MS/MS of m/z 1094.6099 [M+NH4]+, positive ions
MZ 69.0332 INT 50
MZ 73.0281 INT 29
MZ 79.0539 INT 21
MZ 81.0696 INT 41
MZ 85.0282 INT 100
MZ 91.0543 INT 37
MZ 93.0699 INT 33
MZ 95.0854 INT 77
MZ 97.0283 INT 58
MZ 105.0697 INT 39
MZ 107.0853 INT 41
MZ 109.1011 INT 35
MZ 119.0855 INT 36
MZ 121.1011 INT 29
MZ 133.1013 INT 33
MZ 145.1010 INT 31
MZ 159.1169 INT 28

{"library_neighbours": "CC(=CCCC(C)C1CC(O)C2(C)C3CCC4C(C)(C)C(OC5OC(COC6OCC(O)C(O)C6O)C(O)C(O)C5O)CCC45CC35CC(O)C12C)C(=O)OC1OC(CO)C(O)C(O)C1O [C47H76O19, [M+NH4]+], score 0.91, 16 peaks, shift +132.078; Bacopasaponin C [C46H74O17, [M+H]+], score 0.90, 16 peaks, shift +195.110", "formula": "C53H88O22", "groups": "alcohol, glycoside", "smiles": "CC1(C)CCC2(COC3OC(CO)C(O)C(O)C3O)C(O)CC3(C)C(=CCC4C5(C)CCC(OC6OC(COC7OC(COC8OCC(O)C(O)C8O)C(O)C(O)C7O)C(O)C(O)C6O)C(C)(C)C5CCC43C)C2C1", "instrument": "Orbitrap ID-X", "collision_energy": "60% (normalized)"}
